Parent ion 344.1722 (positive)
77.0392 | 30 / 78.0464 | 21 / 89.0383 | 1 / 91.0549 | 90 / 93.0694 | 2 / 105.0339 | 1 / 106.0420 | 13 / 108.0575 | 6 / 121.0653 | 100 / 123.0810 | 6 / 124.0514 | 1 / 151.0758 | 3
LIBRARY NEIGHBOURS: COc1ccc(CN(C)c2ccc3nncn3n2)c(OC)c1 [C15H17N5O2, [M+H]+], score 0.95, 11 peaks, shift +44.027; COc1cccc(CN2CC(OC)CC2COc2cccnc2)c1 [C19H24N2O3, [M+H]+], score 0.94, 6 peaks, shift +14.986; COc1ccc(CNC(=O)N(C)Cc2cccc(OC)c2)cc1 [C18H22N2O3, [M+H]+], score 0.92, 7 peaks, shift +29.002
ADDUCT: [M+H]+
FORMULA: C17H21N5O3
PRECURSOR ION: C17H22N5O3+
FRAGMENTS: 151.0758 C9H11O2+; 123.0810 C8H11O+; 121.0653 C8H9O+; 108.0575 C5H6N3+; 106.0420 C5H4N3+; 91.0549 C7H7+; 78.0464 C6H6+; 77.0392 C6H5+
SMILES: c1(NC(=O)NCc2cc(OC)ccc2OC)cc(C)n(CCC#N)n1
NAME: 3-[1-(2-cyanoethyl)-5-methyl-1H-pyrazol-3-yl]-1-[(2,5-dimethoxyphenyl)methyl]urea
INSTRUMENT: Bruker timsTOF Pro 2
COLLISION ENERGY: 60 eV
CCS: 180.5
